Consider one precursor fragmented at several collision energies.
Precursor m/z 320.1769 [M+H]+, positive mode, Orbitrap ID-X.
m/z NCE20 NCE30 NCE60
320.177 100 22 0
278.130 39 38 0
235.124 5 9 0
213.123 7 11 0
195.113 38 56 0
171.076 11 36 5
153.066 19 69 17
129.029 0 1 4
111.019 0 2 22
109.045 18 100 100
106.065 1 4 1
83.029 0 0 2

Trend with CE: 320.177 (C17H23FN3O2+) dominant early, 109.045 (C7H6F+) dominant late.
- Annotated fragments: 278.130 C14H17FN3O2+, 195.113 C10H15N2O2+, 153.066 C7H9N2O2+, 109.045 C7H6F+
- Formula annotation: C17H22FN3O2
- SMILES: CCCOc1nn(CCC)cc1C(=O)NCc1ccc(F)cc1
